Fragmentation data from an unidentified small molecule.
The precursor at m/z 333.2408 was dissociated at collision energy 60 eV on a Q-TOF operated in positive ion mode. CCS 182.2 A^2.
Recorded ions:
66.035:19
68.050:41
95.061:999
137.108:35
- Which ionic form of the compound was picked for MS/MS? [M+H]+
- Exact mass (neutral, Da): 332.2325
- Parent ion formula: C17H29N6O+
- Fragment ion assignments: 137.108 C8H13N2+, 95.061 C5H7N2+, 68.050 C4H6N+
- The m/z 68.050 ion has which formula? C4H6N+
- Product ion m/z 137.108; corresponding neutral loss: C9H16N4O
- Which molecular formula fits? C17H28N6O
- Degrees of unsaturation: 7
- Which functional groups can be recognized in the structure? alcohol; tertiary amine; piperidine; pyrazole
- Molecule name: 1-{[3-methyl-1-(propan-2-yl)-1H-pyrazol-4-yl]methyl}-3-[(4-methyl-4H-1,2,4-triazol-3-yl)methyl]piperidin-3-ol
- Tentative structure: Cc1nn(C(C)C)cc1CN1CCCC(O)(Cc2nncn2C)C1
